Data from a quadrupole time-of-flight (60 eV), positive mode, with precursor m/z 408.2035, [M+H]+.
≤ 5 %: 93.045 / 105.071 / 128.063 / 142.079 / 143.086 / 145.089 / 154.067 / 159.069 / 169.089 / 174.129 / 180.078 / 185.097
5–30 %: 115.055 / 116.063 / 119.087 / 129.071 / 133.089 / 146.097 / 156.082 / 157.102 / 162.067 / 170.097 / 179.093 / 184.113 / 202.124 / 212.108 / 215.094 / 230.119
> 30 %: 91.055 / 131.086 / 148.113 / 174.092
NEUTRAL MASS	407.1957
PRECURSOR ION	C22H26N5O3+
FRAGMENTS	212.108 C14H14NO+; 174.092 C11H12NO+; 162.067 C8H8N3O+; 156.082 C11H10N+; 148.113 C10H14N+; 131.086 C10H11+; 116.063 C9H8+; 91.055 C7H7+
DIAGNOSTIC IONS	91.055 = benzyl/tropylium
FORMULA	C22H25N5O3
RDBE	13
GROUPS	amide; benzene ring; pyridine; imidazole
SMILES	Cc1cccc2c1CN(C(=O)CCC(=O)Nc1ccc3c(n1)n(C)c(=O)n3C)CC2
